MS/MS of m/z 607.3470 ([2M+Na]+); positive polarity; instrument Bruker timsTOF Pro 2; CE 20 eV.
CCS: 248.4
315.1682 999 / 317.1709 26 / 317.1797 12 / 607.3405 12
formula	C16H24N2O3
precursor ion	C32H48N4NaO6+
